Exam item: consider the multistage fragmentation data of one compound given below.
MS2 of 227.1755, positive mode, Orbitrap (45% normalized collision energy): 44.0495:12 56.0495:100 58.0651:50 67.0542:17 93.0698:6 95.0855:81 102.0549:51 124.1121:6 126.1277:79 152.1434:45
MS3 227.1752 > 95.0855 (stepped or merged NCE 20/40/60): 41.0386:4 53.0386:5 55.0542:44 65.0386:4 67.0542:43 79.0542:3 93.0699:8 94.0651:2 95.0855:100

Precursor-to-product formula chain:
C12H23N2O2+ -(C5H12N2O2)-> C7H11+
1. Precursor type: [M+H]+
2. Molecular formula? C12H22N2O2
3. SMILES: N1(C)CCN(CC(=O)O)C2(CCCCC2)C1
